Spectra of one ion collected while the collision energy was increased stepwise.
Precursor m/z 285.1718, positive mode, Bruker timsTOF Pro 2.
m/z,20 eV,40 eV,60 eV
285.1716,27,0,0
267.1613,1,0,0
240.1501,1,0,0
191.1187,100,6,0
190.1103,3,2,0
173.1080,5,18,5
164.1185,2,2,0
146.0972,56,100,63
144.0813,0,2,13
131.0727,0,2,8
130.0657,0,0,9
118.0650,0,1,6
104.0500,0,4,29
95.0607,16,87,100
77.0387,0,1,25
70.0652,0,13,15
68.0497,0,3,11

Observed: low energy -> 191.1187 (C11H15N2O+) base peak; high energy -> 95.0607 (C5H7N2+) base peak.
1. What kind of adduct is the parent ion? [M+H]+
2. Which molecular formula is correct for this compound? C16H20N4O
3. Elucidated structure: Cc1c[nH]nc1CNC1CCCN(c2ccccc2)C1=O
